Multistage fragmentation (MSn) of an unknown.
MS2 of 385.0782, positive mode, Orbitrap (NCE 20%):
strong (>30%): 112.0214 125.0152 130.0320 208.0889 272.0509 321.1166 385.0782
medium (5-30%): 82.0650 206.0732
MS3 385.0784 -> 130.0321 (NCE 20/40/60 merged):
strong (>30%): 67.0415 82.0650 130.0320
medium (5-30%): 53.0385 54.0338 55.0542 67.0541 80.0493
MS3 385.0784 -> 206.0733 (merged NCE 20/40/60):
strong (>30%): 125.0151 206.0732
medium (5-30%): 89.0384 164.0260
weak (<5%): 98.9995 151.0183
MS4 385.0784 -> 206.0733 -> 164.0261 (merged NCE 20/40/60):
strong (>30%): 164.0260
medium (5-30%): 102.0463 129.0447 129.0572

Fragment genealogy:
C17H19ClFN2O3S+ -(C12H11ClFNO2)-> C5H8NOS+
Q: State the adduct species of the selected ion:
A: [M+H]+
Q: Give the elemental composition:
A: C17H18ClFN2O3S
Q: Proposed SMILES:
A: O=S(=O)(Cc1cccc(Cl)c1)N1CCC(COc2ccc(F)cn2)C1
